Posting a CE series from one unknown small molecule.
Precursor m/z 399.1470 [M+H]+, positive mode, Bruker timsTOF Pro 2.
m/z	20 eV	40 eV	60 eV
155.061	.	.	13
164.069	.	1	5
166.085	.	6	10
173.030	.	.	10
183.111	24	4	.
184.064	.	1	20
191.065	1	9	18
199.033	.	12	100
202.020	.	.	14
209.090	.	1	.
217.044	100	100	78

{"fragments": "217.044 C11H9N2OS+; 184.064 C11H8N2O+; 183.111 C7H14F3N2+", "formula": "C18H21F3N4OS", "smiles": "Cc1ccc(-c2ncccc2NC(=O)NCC2CCN(CC(F)(F)F)C2)s1"}
